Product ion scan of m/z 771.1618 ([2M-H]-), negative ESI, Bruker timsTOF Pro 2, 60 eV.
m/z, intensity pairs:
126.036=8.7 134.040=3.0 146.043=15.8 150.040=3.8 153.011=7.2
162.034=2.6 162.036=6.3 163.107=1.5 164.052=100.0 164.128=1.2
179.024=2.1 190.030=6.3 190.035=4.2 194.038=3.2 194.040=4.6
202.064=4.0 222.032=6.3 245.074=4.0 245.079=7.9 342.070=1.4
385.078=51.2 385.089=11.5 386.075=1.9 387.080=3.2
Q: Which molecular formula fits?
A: C20H16ClFN2O3
Q: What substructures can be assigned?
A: amide, lactam, benzene ring, furan, aryl fluoride, aryl chloride
Q: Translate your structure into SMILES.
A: CC(NC(=O)C1CC(=O)Nc2cc(F)ccc21)c1cc2cc(Cl)ccc2o1
Q: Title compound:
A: N-[1-(5-chloro-1-benzofuran-2-yl)ethyl]-7-fluoro-2-oxo-1,2,3,4-tetrahydroquinoline-4-carboxamide
